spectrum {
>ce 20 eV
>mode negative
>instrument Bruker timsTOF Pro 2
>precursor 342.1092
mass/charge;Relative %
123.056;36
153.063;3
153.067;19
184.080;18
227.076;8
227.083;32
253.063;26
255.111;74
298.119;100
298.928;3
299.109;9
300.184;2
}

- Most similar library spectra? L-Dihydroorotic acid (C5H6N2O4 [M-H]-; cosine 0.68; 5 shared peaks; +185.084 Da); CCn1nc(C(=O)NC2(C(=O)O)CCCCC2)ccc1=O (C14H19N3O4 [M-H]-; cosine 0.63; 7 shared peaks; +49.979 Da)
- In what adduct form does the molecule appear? [M-H]-
- Exact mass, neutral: 343.1168
- Which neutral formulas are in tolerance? C17H17N3O5 (-1.0 ppm), C10H14F5N7O (-4.4 ppm), C16H22ClNO5 (-6.3 ppm); 71 CHNOPSFCl formulas within 10 ppm
- Assigned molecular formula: C17H17N3O5
- Loss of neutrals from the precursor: CO2 (carbon dioxide) to 298.119
- Rings/DBs: 11
- Key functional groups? carboxylic acid, amide, benzene ring
- Molecular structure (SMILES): CCn1nc(C(=O)NC(C(=O)O)c2ccc3c(c2)CCO3)ccc1=O
